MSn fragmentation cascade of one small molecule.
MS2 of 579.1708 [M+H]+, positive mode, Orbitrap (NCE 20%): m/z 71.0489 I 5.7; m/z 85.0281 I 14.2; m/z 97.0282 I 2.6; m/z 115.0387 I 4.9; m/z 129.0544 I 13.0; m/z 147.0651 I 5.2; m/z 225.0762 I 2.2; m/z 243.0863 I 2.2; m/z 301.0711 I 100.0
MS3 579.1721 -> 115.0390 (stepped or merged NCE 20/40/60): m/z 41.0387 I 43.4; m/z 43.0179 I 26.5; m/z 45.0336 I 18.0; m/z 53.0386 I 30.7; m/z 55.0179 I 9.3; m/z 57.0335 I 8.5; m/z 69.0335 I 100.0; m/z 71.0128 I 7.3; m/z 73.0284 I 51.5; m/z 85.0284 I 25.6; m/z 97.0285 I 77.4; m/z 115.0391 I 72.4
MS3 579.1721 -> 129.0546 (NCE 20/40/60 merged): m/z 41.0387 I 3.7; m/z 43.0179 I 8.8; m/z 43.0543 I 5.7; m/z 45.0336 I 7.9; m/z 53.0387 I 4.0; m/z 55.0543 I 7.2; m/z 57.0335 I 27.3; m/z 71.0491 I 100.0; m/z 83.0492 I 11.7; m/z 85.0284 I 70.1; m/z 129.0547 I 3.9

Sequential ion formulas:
C27H31O14+ -(C22H24O11)-> C5H7O3+
C27H31O14+ -(C21H22O11)-> C6H9O3+
Formula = C27H30O14
Class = Phenylpropanoids and polyketides > Flavonoids > Flavonoid glycosides
Smiles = COc1cc(O)c2c(=O)c(OC3OC(CO)C(O)C3OC3OC(C)C(O)C(O)C3O)c(-c3ccc(O)cc3)oc2c1
